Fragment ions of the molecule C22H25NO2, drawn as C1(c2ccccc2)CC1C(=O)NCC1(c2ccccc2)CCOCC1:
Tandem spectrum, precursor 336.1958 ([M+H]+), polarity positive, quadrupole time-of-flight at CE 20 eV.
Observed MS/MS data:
336.1960 62 C22H26NO2+
192.1387 44 C12H18NO+
175.1120 6 C12H15O+
162.0921 12 C10H12NO+
157.1013 7 C12H13+
145.0651 100 C10H9O+
129.0698 6 C10H9+
127.0546 8 C10H7+
117.0701 9 C9H9+
